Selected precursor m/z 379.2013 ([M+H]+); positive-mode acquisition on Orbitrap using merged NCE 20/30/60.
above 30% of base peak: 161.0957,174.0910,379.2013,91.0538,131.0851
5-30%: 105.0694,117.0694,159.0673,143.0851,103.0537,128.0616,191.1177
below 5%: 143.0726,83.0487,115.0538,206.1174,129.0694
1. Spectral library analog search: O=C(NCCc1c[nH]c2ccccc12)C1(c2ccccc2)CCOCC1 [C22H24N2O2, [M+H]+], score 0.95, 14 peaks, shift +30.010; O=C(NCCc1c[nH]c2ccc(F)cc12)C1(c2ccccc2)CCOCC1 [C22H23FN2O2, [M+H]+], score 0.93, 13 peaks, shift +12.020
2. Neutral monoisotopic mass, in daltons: 378.1943
3. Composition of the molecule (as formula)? C23H26N2O3
4. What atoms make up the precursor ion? C23H27N2O3+
5. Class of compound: Organoheterocyclic compounds > Indoles and derivatives > Indoles
6. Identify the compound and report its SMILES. COc1ccc2[nH]cc(CCNC(=O)C3(c4ccccc4)CCOCC3)c2c1
7. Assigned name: N-[2-(5-methoxy-1H-indol-3-yl)ethyl]-4-phenyltetrahydro-2H-pyran-4-carboxamide
